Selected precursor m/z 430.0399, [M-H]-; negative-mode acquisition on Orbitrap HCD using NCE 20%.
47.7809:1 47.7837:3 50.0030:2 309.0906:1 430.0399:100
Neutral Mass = 431.0473
Candidate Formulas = C17H19Cl2N3O4S (-0.4 ppm), C14H13ClF2N7O3P (-0.5 ppm), C14H21ClF2N3O2PS2 (+0.5 ppm), C12H18FN3O9S2 (+0.8 ppm), C21H7F2N5O4 (+1.3 ppm); 144 CHNOPSFCl formulas within 5 ppm
Formula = C17H19Cl2N3O4S
Rdbe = 9
Smiles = O=c1c(Cl)c(Cl)cnn1-c1ccc(S(=O)(=O)NC2CCC(CO)CC2)cc1
